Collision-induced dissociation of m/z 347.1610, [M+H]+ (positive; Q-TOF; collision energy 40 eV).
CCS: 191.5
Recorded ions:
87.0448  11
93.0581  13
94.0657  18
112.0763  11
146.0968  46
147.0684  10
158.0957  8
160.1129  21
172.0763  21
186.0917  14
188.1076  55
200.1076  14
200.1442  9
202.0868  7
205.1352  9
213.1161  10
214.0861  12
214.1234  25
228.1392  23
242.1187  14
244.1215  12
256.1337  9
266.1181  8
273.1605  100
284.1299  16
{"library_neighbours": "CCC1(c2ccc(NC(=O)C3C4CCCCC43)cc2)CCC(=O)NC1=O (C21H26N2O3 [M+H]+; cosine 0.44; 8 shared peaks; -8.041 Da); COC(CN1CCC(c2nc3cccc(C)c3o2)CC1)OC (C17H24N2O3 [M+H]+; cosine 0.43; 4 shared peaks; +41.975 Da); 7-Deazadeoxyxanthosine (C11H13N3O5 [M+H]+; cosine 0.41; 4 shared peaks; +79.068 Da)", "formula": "C18H22N2O5", "smiles": "CCC1(c2ccc(NC(=O)C(C)(C)C(=O)O)cc2)CCC(=O)NC1=O"}
